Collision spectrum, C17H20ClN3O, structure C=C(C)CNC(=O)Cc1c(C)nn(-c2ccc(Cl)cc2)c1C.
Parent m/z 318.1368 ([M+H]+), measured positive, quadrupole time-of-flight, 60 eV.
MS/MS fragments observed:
101.0387 12
102.0466 12
110.9997 28 C6H4Cl+
115.0545 46
117.0594 10
142.0656 28
143.0732 100
152.0265 29
162.0110 15
164.0265 15
167.0729 14 C12H9N+
169.0772 17
177.0327 24
178.0421 49
179.0370 17
183.0918 29 C12H11N2+
219.0687 32 C12H12ClN2+
